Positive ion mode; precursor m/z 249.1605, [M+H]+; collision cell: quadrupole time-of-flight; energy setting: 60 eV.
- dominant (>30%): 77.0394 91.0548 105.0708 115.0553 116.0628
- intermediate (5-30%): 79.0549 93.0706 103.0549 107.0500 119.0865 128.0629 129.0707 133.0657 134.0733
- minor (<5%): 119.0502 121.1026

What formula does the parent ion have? C14H21N2O2+
Propose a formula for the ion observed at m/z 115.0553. C9H7+
Chemical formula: C14H20N2O2
Anyone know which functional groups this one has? phenol; urea; benzene ring
Can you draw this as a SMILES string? C=CCNC(=O)NCCc1cc(C)c(O)c(C)c1
